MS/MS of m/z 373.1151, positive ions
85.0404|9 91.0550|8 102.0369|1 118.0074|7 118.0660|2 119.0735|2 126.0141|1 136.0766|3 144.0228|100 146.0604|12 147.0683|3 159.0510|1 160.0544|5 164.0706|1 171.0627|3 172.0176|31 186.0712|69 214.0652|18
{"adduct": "[M+H]+", "neutral_mass": "372.1068", "formula": "C15H18F2N4O3S", "precursor_ion": "C15H19F2N4O3S+", "fragments": "172.0176 C5H6N3O2S+; 160.0544 C5H10N3OS+; 146.0604 C9H8NO+; 144.0228 C4H6N3OS+; 118.0074 C2H4N3OS+", "smiles": "CCCn1c(O)nnc1SC(C)C(=O)Nc1ccc(OC(F)F)cc1", "instrument": "Bruker timsTOF Pro 2", "collision_energy": "40 eV", "ccs": "190.3"}
